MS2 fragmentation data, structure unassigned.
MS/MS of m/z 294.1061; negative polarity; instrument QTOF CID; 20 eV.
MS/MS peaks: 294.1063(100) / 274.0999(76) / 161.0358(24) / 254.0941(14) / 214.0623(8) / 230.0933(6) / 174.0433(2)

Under [M-H]-, neutral M equals 294.1061 + 1.0073 = 295.1134 Da.
Mass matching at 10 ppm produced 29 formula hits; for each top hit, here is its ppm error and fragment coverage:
C14H15F2N3O2 +0.5 ppm, 89%
C6H17ClF3N7O -0.5 ppm, 85%
C15H19FNO2P -1.2 ppm, 59%
C11H19ClF5N +2.6 ppm, 64%
C9H13N9O3 -2.6 ppm, 20%
C14H15F2N3O2 accounts for the largest share of fragment intensity and is selected (+0.5 ppm, RDBE 8).
My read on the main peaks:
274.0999 C14H13FN3O2-, loss of hydrogen fluoride (FH)
254.0941 C14H12N3O2-, loss of F2H2
230.0933 C12H12N3O2-, loss of C2H2F2
214.0623 C11H8N3O2-, loss of C3H6F2
Fragment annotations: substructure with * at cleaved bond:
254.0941 *C1(*)CC(Nc2nc3ccccc3c(=O)n2CCO)C1
214.0623 *C(*)Nc1nc2ccccc2c(=O)n1CCO
Matched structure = 2-[(3,3-difluorocyclobutyl)amino]-3-(2-hydroxyethyl)-3,4-dihydroquinazolin-4-one, C14H15F2N3O2, O=c1c2ccccc2nc(NC2CC(F)(F)C2)n1CCO
